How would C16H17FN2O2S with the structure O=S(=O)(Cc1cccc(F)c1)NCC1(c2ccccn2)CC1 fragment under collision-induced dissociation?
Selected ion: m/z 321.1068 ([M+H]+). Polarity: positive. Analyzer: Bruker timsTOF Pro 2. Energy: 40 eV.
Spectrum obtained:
DOMINANT [> 30 %]:
109.046 [C7H6F+] 117.058 132.082
INTERMEDIATE [5–30 %]:
83.030
MINOR [≤ 5 %]:
130.066 131.073 [C9H9N+]
CCS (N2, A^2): 169.6
